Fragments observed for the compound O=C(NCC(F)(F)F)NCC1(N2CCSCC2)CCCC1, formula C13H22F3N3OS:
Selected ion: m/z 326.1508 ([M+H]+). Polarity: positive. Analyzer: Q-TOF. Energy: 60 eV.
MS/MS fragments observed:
# TALL (>30%)
81.0702 [C6H9+] / 104.0532 [C4H10NS+] / 79.0546 [C6H7+] / 98.0967 [C6H12N+] / 76.0220 [C2H6NS+]
# MEDIUM (5-30%)
77.0389 [C6H5+]
# SHORT (<5%)
106.0102 [C3H2F2NO+] / 80.0312 [C2H4F2N+] / 106.0486 / 123.0366 [C3H5F2N2O+]
CCS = 168.9
